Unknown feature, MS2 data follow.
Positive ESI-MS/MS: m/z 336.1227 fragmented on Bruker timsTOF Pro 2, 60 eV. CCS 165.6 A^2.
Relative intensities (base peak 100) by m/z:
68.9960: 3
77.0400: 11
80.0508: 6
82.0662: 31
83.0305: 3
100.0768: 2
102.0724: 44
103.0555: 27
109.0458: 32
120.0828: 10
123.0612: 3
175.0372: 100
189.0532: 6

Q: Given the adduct [M+H]+, what is the neutral mass? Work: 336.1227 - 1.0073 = 335.1154 Da.
Formula: C15H17F4NO3, +2.9 ppm, RDBE 6 (one of 68 candidates at 10 ppm).
Fragments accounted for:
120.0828 C5H11FNO+, loss of C10H7F3O2
103.0555 C5H8FO+, loss of C10H10F3NO2
102.0724 C5H9FN+, loss of C10H9F3O3
82.0662 C5H8N+, loss of C10H10F4O3
68.9960 C3HO2+, loss of C12H17F4NO
Taken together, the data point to O=C(CCc1ccc(OC(F)(F)F)cc1)N1CC(F)CC1CO (C15H17F4NO3).
